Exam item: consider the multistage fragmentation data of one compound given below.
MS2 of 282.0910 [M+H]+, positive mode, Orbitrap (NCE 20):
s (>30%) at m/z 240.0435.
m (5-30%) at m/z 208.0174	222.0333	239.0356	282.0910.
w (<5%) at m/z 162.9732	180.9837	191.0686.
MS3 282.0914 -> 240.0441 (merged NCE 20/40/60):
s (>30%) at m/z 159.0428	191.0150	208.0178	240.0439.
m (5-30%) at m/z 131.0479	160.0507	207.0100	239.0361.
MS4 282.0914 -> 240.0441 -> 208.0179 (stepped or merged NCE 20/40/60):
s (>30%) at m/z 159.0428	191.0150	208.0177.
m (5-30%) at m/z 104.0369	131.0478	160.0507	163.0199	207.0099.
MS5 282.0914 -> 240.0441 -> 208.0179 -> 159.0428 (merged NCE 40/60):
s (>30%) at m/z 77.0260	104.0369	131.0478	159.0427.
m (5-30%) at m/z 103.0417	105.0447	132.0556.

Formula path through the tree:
C12H16N3O3S+ -(C3H6)-> C9H10N3O3S+ -(CH4O)-> C8H6N3O2S+ -(HOS)-> C8H5N3O+
- Provide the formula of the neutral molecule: C12H15N3O3S
- Class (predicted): Organoheterocyclic compounds / Benzimidazoles
- Annotated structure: CCC[S+]([O-])c1ccc2nc(NC(=O)OC)[nH]c2c1
- Identify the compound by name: Ricobendazole
